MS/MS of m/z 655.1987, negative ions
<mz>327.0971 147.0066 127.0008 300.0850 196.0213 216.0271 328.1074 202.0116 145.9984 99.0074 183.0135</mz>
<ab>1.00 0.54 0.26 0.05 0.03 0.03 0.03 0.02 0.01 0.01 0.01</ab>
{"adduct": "[2M-H]-", "formula": "C15H15F3N2O3", "fragments": "147.0066 C6H2F3O-", "smiles": "Cc1noc(C)c1CCCNC(=O)c1cc(F)c(F)c(O)c1F", "instrument": "Bruker timsTOF Pro 2", "collision_energy": "60 eV", "ccs": "235.8"}
